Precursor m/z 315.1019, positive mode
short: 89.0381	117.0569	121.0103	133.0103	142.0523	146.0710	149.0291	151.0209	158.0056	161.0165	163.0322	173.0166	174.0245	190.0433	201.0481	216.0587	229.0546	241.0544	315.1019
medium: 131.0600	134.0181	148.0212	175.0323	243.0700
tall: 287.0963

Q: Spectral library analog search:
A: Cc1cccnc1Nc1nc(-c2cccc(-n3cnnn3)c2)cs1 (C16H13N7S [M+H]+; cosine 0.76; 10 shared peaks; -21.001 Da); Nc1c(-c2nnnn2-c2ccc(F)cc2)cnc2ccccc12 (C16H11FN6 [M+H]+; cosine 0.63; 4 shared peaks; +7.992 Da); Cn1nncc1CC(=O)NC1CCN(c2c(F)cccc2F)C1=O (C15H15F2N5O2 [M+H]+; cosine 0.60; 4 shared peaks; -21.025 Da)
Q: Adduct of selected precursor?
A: [M+H]+
Q: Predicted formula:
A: C14H14N6OS
Q: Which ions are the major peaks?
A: 175.0323 C9H7N2S+; 174.0245 C9H6N2S+
Q: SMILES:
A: c1cc(-c2csc(N3CCOCC3)n2)cc(-n2cnnn2)c1
Q: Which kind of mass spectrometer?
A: Orbitrap ID-X
Q: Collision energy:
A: merged NCE 15/20/60
